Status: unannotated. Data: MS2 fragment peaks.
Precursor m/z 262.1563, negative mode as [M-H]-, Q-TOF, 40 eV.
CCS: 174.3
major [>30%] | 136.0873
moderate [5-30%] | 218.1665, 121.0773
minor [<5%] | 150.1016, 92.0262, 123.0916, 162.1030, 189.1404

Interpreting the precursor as [M-H]- gives M = 262.1563 + 1.0073, i.e. 263.1636 Da.
Got 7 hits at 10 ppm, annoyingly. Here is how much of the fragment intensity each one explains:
C14H21N3O2 +0.8 ppm, 98%
C7H21N9S -1.8 ppm, 79%
C12H26NO3P -5.5 ppm, 22%
C7H18FN9O +6.6 ppm, 83%
m/z 218.1665: C13H20N3- (C14H21N3O2); unassigned (C7H18FN9O).
With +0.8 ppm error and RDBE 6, C14H21N3O2 fits the fragments better than the alternatives.
Sub-formulas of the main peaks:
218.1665 C13H20N3-, loss of carbon dioxide (CO2)
136.0873 C7H10N3-, loss of C7H10O2
121.0773 C7H9N2-, loss of C7H11NO2
Fragmentation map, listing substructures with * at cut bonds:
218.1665 *CC1CCCCN1c1ccnc(C(C)C)n1
136.0873 *N(*)c1ccnc(C(C)C)n1
121.0773 *c1ccnc(C(C)C)n1
Taken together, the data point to 2-{1-[2-(propan-2-yl)pyrimidin-4-yl]piperidin-2-yl}acetic acid (C14H21N3O2; CC(C)c1nccc(N2CCCCC2CC(=O)O)n1).
